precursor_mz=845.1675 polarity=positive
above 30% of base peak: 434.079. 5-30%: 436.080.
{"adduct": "[2M+Na]+", "neutral_mass": "411.0889", "formula": "C20H17N3O5S", "instrument": "Bruker timsTOF Pro 2", "collision_energy": "20/40/60 eV combined", "ccs": "269.4"}
